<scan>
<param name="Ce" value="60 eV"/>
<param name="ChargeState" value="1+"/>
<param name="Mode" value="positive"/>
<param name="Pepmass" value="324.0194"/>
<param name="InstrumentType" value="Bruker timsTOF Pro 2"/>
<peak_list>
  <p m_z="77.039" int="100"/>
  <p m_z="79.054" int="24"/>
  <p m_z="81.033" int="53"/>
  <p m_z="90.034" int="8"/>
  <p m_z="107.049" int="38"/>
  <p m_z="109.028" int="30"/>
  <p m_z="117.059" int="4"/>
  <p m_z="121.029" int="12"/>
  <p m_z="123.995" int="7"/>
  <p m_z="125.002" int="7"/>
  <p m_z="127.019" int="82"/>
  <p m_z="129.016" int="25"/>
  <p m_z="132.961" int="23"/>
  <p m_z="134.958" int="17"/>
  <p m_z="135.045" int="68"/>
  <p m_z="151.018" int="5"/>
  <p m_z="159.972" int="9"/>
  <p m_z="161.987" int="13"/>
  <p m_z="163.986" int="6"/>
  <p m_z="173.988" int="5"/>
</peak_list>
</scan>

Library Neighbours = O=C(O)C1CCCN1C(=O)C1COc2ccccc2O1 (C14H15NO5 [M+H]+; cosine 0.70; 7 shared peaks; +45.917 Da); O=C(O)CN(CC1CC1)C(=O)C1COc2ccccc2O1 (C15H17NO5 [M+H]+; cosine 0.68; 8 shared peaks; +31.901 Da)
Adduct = [M+H]+
Formula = C15H11Cl2NO3
Fragments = 135.045 C8H7O2+, 127.019 C9H3O+, 107.049 C7H7O+, 81.033 C5H5O+, 77.039 C6H5+
Smiles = O=C(Nc1cccc(Cl)c1Cl)C1COc2ccccc2O1
